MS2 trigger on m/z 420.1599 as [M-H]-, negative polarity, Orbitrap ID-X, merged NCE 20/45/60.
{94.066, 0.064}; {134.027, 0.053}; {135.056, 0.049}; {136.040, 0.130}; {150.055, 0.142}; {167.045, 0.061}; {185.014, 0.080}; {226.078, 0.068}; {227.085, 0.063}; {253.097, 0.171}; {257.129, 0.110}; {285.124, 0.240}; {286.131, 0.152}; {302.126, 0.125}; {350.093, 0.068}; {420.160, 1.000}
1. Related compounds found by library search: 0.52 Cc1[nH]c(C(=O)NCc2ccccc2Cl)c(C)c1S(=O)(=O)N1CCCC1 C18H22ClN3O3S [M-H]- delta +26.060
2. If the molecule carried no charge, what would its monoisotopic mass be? 421.1671
3. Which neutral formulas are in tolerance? C20H27N3O5S (+0.1 ppm), C12H31N5O7S2 (+1.6 ppm), C19H25FN5O3P (-1.7 ppm), C19H30F2NO3PS (+4.7 ppm); 73 CHNOPSFCl formulas within 5 ppm
4. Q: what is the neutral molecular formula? C20H27N3O5S
5. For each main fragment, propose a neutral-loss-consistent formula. 286.131 C16H18N2O3-; 285.124 C16H17N2O3-; 253.097 C15H13N2O2-
6. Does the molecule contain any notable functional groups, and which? amide, methoxy, sulfonamide, benzene ring, pyrrolidine
7. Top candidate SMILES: COc1ccc(OC)c(CNC(=O)c2[nH]c(C)c(S(=O)(=O)N3CCCC3)c2C)c1
8. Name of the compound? N-[(2,5-DIMETHOXYPHENYL)METHYL]-3,5-DIMETHYL-4-(PYRROLIDINE-1-SULFONYL)-1H-PYRROLE-2-CARBOXAMIDE
